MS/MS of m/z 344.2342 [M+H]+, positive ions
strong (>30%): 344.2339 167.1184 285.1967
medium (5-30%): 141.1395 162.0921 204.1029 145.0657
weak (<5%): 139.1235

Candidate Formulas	C13H29N9S (+0.8 ppm), C11H31FN7O2P (+2.4 ppm), C20H29N3O2 (+2.8 ppm), C17H33N3O2S (-7.1 ppm), C13H26FN9O (+7.3 ppm); 20 CHNOPSFCl formulas within 10 ppm
Formula	C20H29N3O2
Precursor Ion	C20H30N3O2+
Smiles	CC(=O)NC(CC(=O)N1CC2CCCN2CC1C)c1ccc(C)cc1
Instrument	Bruker timsTOF Pro 2
Collision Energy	20 eV
Ccs	185.0
